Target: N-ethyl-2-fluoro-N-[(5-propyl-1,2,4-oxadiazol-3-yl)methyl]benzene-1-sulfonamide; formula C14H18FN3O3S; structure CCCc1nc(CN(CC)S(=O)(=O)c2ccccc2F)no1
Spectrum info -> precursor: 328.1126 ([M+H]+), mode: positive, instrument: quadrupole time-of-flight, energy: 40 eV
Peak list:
{"mass": [74.0155,75.0234,95.0298,111.0249,123.0361,158.9919,160.9887,216.0494],
 "relInt": [25,64,969,148,185,999,59,43]}
Collision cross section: 168.0
